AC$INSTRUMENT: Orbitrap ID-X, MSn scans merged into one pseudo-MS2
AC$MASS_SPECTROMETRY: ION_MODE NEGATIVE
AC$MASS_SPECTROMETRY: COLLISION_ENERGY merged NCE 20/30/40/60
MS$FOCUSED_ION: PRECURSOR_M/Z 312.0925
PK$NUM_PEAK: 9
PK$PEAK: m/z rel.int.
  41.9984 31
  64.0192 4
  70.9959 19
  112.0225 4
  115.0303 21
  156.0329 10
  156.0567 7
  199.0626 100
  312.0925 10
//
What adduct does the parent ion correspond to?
[M-H]-
Monoisotopic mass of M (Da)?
313.0997
Deduce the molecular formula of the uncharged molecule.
C15H15N5OS
Calculated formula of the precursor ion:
C15H14N5OS-
Fragment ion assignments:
199.0626 C10H7N4O-; 156.0567 C9H6N3-; 112.0225 C5H6NS-; 41.9984 CNO-
Notable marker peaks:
41.9984 = cyanate
Total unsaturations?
11
Detected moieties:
amide; benzene ring; thiazole
Proposed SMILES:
c1ccc(NC(=O)c2sc(C)nc2C)cc1-c1n[nH]c(C)n1
